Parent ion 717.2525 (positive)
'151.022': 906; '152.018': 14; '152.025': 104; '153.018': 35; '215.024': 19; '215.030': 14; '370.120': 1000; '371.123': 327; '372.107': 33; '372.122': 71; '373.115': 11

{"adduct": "[2M+Na]+", "formula": "C17H21N3O3S", "smiles": "CSc1ccc(C(=O)N2CCOCC2c2noc(C(C)C)n2)cc1", "instrument": "Bruker timsTOF Pro 2", "collision_energy": "60 eV", "ccs": "273.2"}
